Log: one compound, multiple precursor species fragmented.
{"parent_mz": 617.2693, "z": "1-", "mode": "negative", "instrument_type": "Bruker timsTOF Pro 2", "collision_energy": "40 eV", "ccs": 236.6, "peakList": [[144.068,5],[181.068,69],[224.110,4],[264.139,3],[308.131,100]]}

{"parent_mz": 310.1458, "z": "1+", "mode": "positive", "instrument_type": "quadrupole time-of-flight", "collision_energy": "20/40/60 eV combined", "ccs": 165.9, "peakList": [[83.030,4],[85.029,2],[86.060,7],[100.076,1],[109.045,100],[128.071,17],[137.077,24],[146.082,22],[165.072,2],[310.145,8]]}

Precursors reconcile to 309.1383 from 617.2693 as [2M-H]-, 309.1385 from 310.1458 as [M+H]+.
- Anyone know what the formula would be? C16H20FNO4
- Exercise: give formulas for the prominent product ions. from the [2M-H]- precursor, 308.131 C16H19FNO4-, 224.110 C12H15FNO2-, 144.068 C6H10NO3-
- Can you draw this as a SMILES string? CC(Cc1cccc(F)c1)C(=O)N1CCOC(CC(=O)O)C1
- Which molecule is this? 2-{4-[3-(3-fluorophenyl)-2-methylpropanoyl]morpholin-2-yl}acetic acid
